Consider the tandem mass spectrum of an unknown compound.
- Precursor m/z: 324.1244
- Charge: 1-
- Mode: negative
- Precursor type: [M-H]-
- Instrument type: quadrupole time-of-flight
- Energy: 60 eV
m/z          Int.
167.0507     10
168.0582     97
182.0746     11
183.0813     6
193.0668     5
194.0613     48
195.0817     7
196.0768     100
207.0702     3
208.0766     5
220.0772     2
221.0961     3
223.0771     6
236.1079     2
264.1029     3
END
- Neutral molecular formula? C19H19NO4
- Structure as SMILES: COc1cccc(-c2ccc(CNC(=O)C3(C(=O)O)CC3)cc2)c1
- Identified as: 1-[({3'-methoxy-[1,1'-biphenyl]-4-yl}methyl)carbamoyl]cyclopropane-1-carboxylic acid
